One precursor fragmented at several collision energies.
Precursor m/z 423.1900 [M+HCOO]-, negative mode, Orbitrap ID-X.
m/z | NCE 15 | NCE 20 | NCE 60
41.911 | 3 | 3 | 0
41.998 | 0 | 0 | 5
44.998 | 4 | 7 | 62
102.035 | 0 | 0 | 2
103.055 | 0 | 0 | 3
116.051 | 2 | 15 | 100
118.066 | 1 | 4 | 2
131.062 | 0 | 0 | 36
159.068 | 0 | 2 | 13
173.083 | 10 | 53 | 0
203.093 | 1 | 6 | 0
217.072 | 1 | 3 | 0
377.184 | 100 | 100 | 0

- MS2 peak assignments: 377.184 C19H21N8O-, 173.083 C9H9N4-, 159.068 C8H7N4-, 131.062 C8H7N2-
- Anyone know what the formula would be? C19H22N8O
- Annotated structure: Cc1ccc(-c2nnn(CC(=O)NC3CCCN(c4cccnn4)C3)n2)cc1
